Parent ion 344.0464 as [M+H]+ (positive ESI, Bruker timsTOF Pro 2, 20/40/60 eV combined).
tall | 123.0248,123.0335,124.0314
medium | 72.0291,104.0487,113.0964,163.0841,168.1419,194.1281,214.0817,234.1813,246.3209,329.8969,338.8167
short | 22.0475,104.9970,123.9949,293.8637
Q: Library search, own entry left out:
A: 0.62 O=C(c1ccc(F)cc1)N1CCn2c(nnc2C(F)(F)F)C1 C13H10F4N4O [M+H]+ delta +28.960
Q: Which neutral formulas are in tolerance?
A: C13H14ClN3O4S (-0.7 ppm), C10H11FN7O2PS (-7.4 ppm), C19H6F5N (-8.5 ppm), C14H12ClF2N3OS (+9.8 ppm); 112 CHNOPSFCl formulas within 10 ppm
Q: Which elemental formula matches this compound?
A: C13H14ClN3O4S
Q: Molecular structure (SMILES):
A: Cc1nc(CS(=O)(=O)C(C)C(=O)Nc2ccc(Cl)cc2)no1
